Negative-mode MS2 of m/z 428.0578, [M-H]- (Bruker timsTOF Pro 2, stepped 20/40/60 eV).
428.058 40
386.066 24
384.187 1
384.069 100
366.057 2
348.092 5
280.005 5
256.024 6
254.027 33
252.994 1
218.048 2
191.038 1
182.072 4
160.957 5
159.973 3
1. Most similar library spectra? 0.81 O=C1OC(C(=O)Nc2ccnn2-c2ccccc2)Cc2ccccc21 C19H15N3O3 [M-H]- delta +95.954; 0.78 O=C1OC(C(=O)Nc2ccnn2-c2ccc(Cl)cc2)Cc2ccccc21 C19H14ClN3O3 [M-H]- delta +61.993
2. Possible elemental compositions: C21H17Cl2N3O3 (+0.9 ppm), C12H21ClN5O6PS (+2.8 ppm), C21H20NO3PS2 (+6.7 ppm), C13H12FN7O9 (-6.9 ppm), C17H13Cl2N9O (+7.1 ppm); 277 CHNOPSFCl formulas within 10 ppm
3. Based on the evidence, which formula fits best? C21H17Cl2N3O3
4. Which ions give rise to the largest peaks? 384.069 C20H16Cl2N3O-; 348.092 C20H15ClN3O-; 280.005 C12H8Cl2N3O-; 254.027 C11H10Cl2N3-; 182.072 C11H8N3-
5. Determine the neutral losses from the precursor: CO2 (carbon dioxide) to 384.069
6. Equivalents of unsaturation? 14
7. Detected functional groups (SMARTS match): lactone; amide; benzene ring; pyrazole; aryl chloride
8. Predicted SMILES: Cc1nn(-c2ccc(Cl)c(Cl)c2)c(NC(=O)C2Cc3ccccc3C(=O)O2)c1C
